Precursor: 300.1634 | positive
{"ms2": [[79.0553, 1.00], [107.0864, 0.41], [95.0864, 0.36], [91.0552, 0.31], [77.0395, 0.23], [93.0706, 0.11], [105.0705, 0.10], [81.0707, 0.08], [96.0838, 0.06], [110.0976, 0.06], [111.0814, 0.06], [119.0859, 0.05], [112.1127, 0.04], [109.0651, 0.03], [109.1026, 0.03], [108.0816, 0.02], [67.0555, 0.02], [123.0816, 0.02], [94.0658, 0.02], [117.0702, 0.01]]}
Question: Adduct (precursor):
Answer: [M+H]+
Question: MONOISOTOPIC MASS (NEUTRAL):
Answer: 299.1555
Question: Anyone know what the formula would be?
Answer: C15H25NO3S
Question: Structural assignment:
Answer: N1(S(=O)(=O)CC2CCC3(CCC3)O2)CCC(C)=C(C)C1
Question: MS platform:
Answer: Bruker timsTOF Pro 2
Question: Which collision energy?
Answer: 40 eV
Question: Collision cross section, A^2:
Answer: 163.9
